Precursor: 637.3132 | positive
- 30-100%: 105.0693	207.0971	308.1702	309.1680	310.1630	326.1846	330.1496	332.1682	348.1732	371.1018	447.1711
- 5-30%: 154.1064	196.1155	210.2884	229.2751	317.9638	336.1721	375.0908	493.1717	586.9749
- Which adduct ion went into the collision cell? [2M+Na]+
- What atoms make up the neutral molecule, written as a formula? C17H25NO2S
- Proposed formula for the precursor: C34H50N2NaO4S2+
- Candidate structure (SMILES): Cc1sccc1CC(=O)N1CCC2(CCC(O)CC2)CC1
- What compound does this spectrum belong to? 1-{9-hydroxy-3-azaspiro[5.5]undecan-3-yl}-2-(2-methylthiophen-3-yl)ethan-1-one
- Which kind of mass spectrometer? Bruker timsTOF Pro 2
- CE: stepped 20/40/60 eV
- CCS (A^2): 253.4
